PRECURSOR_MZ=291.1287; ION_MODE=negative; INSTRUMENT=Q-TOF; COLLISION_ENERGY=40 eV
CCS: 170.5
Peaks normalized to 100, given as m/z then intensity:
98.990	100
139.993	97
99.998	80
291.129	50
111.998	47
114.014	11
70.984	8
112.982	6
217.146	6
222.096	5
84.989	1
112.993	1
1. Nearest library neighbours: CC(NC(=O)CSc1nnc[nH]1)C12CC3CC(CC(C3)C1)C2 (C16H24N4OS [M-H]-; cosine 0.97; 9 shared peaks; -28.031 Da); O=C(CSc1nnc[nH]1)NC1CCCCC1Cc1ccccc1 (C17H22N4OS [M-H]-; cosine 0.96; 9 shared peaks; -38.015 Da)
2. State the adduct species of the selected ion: [M-H]-
3. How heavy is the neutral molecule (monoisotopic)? 292.1358
4. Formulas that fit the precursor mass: C14H20N4OS (+0.7 ppm), C9H15F3N8 (-4.1 ppm), C11H18F2N4O3 (+4.4 ppm), C6H16F4N8O (-8.0 ppm), C14H17FN4O2 (+8.3 ppm); 23 CHNOPSFCl formulas within 10 ppm
5. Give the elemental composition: C14H20N4OS
6. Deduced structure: O=C(CSc1nnc[nH]1)NC12CC3CC(CC(C3)C1)C2
